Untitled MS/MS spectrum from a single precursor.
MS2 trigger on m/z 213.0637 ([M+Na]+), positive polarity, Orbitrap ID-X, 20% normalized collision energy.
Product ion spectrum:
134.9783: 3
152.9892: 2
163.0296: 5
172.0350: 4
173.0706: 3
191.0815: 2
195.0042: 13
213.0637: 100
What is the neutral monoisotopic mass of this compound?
190.0742
Write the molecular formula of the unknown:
C10H10N2O2
Structural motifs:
carboxylic acid; pyrimidine
Assigned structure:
Cc1cc(C)n2ccc(C(=O)O)c2n1
